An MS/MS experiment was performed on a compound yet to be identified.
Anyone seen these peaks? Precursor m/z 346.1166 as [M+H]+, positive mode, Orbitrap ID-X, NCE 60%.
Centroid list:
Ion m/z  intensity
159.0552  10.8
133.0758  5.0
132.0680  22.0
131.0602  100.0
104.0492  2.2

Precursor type [M+H]+; M(neutral) = 346.1166 - 1.0073 = 345.1093 Da.
Got 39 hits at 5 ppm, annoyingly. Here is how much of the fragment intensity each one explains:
C13H20N3O6P +1.0 ppm, 100%
C18H14F3N3O +1.2 ppm, 100%
C16H11N9O +1.9 ppm, 100%
While C18H14F3N3O and C16H11N9O explain an equal share of the peaks, the assignment goes to C18H14F3N3O (+1.2 ppm, RDBE 12).
Interpretation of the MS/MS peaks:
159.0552 C9H7N2O+, loss of C9H8F3N
133.0758 C8H9N2+, loss of C10H6F3NO
132.0680 C8H8N2+, loss of C10H7F3NO
131.0602 C8H7N2+, loss of C10H8F3NO
Product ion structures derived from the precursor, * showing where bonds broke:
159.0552 *C(=O)Cc1c[nH]c2ncccc12
133.0758 *Cc1c[nH]c2ncccc12
132.0680 *Cc1c[nH]c2ncccc12
131.0602 *Cc1c[nH]c2ncccc12
Best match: O=C(Cc1c[nH]c2ncccc12)N1CCc2c1cccc2C(F)(F)F [C18H14F3N3O]
